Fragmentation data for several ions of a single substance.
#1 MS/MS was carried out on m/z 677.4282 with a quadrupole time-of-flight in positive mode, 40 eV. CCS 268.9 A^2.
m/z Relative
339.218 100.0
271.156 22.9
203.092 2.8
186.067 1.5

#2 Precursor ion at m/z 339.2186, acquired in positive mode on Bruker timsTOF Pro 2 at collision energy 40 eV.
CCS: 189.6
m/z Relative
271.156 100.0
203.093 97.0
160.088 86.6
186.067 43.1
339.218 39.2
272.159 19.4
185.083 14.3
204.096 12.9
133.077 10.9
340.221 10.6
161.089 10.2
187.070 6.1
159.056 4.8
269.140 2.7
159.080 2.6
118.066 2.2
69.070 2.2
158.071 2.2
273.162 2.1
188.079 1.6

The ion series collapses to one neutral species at 338.2105 from 677.4282 as [2M+H]+; 338.2113 from 339.2186 as [M+H]+.
Question: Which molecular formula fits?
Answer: C20H26N4O
Question: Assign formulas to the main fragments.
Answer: from the [2M+H]+ precursor, 339.218 C20H27N4O+, 271.156 C15H19N4O+
Question: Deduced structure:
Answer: Cc1cc(C(=O)N(C2CCCC2)C2CCCC2)ccc1-n1cncn1
